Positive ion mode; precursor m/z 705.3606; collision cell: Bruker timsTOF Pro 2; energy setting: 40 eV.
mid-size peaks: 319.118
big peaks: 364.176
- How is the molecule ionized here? [2M+Na]+
- What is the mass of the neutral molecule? 341.1852
- Provide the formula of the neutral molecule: C18H23N5O2
- Write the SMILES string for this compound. CN(C)C(C(=O)Nc1ccc(N2CCOCC2)cn1)c1cccnc1
